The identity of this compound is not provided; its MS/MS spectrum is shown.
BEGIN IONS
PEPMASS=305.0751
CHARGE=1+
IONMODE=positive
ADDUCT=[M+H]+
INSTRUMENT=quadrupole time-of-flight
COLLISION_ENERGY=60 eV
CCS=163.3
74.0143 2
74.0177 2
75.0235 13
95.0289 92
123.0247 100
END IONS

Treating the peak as [M+H]+ leaves a neutral of 305.0751 - 1.0073 = 304.0678 Da.
Against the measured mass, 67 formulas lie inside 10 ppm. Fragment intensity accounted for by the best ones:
C14H15ClF2O3 +0.1 ppm, 100%
C13H15F2O4P +0.7 ppm, 100%
C15H13FN2O2S -1.2 ppm, 100%
Spectrum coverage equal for C15H13FN2O2S and C14H15ClF2O3. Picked C15H13FN2O2S, -1.2 ppm, RDBE 10.
Diagnostic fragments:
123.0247 C7H4FO+, loss of C8H10N2OS
95.0289 C6H4F+, loss of C9H10N2O2S
Record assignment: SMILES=NC(=O)c1c(NC(=O)c2ccccc2F)sc2c1CCC2; formula=C15H13FN2O2S
